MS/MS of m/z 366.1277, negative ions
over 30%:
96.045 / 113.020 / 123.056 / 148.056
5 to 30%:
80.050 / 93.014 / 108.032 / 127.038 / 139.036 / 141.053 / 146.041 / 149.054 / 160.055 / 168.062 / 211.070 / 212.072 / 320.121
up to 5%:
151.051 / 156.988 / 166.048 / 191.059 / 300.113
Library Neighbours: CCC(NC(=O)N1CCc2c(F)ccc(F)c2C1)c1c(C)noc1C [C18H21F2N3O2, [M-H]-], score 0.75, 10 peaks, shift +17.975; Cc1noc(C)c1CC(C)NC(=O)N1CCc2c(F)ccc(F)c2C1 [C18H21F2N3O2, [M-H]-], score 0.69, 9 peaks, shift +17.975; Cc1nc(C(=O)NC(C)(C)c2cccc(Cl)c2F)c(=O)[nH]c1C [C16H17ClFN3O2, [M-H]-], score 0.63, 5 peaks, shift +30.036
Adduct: [M+HCOO]-
Candidate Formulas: C10H23Cl2F2N5 (-1.1 ppm), C16H17F2N3O2 (+1.9 ppm), C13H24ClN3O2S (+5.4 ppm), C9H14F3N9O (+6.7 ppm); 41 CHNOPSFCl formulas within 10 ppm
Formula: C16H17F2N3O2
Fragments: 148.056 C9H7FN-; 123.056 C6H7N2O-; 96.045 C5H6NO-
Rdbe: 9
Groups: urea; benzene ring; aryl fluoride
Smiles: C(NC(=O)N1CCc2c(F)ccc(F)c2C1)c1c(C)noc1C
Name: N-[(3,5-dimethyl-1,2-oxazol-4-yl)methyl]-5,8-difluoro-1,2,3,4-tetrahydroisoquinoline-2-carboxamide
Instrument: Bruker timsTOF Pro 2
Collision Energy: 40 eV
Ccs: 184.2
